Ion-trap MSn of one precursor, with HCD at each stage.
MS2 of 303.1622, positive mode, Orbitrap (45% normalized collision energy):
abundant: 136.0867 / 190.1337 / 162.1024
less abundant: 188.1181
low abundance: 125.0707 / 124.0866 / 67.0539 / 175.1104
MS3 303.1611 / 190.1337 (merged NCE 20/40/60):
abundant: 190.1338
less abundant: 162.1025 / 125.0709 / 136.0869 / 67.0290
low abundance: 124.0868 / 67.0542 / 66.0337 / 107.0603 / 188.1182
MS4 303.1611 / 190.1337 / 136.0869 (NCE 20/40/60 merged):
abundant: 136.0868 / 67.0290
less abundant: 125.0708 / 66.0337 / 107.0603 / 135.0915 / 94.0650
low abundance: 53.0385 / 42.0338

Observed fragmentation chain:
C16H20FN4O+, minus C5H4FNO gives C11H16N3+, minus C4H6 gives C7H10N3+
adduct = [M+H]+
formula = C16H19FN4O
smiles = c1(N2CCC(COc3ccc(F)cn3)C2)nc(C)cc(C)n1
